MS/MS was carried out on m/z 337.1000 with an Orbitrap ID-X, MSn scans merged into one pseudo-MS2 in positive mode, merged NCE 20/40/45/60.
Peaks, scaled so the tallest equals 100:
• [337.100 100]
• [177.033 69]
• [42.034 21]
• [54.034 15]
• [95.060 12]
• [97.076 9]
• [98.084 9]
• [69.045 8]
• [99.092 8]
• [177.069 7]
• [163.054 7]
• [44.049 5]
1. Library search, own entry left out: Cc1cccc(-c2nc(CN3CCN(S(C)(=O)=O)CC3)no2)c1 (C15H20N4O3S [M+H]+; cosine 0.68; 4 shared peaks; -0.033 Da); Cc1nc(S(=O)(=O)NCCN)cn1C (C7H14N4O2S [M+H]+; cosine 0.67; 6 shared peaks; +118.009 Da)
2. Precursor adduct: [M+H]+
3. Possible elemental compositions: C11H20N4O4S2 (+0.4 ppm), C10H20Cl2F2N4O2 (-1.2 ppm), C12H13FN8OS (+3.0 ppm); 45 CHNOPSFCl formulas within 5 ppm
4. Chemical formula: C11H20N4O4S2
5. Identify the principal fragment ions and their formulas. 177.069 C6H13N2O2S+; 163.054 C5H11N2O2S+; 99.092 C5H11N2+; 98.084 C5H10N2+; 97.076 C5H9N2+; 95.060 C5H7N2+; 54.034 C3H4N+; 42.034 C2H4N+
6. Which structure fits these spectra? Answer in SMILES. Cc1nc(S(=O)(=O)N2CCCN(S(C)(=O)=O)CC2)cn1C
